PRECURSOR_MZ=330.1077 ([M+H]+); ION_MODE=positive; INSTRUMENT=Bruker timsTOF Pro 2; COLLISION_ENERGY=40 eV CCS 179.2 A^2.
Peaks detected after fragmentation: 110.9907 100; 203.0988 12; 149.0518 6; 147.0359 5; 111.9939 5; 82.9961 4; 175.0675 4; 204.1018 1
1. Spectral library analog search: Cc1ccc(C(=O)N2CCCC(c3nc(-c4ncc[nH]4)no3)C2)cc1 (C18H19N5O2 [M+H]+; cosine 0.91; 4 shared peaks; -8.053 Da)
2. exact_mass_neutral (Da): 329.0998
3. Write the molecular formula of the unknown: C17H16FN3OS
4. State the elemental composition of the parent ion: C17H17FN3OS+
5. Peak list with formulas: 203.0988 C12H12FN2+; 175.0675 C10H8FN2+; 149.0518 C8H6FN2+; 147.0359 C8H4FN2+; 110.9907 C5H3OS+
6. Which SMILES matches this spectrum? N#Cc1ccc(N2CCC(NC(=O)c3ccsc3)CC2)c(F)c1
